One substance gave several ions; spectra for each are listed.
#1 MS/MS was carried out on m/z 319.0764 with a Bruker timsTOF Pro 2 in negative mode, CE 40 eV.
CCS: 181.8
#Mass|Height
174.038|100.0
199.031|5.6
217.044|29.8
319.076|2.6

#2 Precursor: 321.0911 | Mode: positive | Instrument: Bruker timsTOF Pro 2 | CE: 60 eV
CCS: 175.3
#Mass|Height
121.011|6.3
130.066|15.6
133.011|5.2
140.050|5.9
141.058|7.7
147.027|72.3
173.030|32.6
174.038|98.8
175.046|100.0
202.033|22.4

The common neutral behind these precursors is 320.0837 from 319.0764 as [M-H]-, 320.0838 from 321.0911 as [M+H]+.
What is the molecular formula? C15H16N2O4S
Assign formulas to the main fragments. from the [M-H]- precursor, 217.044 C11H9N2OS-; 174.038 C10H8NS-
Report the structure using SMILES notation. O=C(NCC(OC)C(=O)O)c1ccc(-c2cccs2)nc1C
